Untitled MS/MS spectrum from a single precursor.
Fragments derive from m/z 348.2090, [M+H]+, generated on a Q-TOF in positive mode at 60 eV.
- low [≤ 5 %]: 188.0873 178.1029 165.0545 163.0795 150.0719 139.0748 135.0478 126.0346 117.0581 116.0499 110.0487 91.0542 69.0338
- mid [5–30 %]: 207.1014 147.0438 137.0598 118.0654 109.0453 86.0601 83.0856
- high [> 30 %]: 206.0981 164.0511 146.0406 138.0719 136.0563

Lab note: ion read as [M+H]+, so M = 348.2090 - 1.0073 = 347.2017 Da.
28 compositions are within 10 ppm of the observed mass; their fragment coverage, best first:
C19H26FN3O2 +2.4 ppm, 96%
C24H26FN -9.2 ppm, 68%
C12H23F2N9O +6.8 ppm, 50%
C12H26FN9S +0.4 ppm, 47%
C14H24F3N7 -8.1 ppm, 45%
m/z 86.0601 is explained by C19H26FN3O2 as C4H8NO+; no subformula of C24H26FN matches it.
Formula C19H26FN3O2 matches the most product ion signal (+2.4 ppm, 8 rings plus double bonds).
Assign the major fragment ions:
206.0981 C12H13FNO+, loss of C7H14N2O
164.0511 C9H7FNO+, loss of C10H20N2O
146.0406 C9H5FN+, loss of C10H22N2O2
138.0719 C8H9FN+, loss of C11H18N2O2
136.0563 C8H7FN+, loss of C11H20N2O2
Possible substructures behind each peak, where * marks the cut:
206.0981 *CCCC(=O)N1CCc2cc(F)ccc21
164.0511 *C(=O)N1CCc2cc(F)ccc21
138.0719 *N1CCc2cc(F)ccc21
136.0563 *N1CCc2cc(F)ccc21
Note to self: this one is O=C(NCCCC(=O)N1CCc2cc(F)ccc21)NC1CCCCC1, C19H26FN3O2.
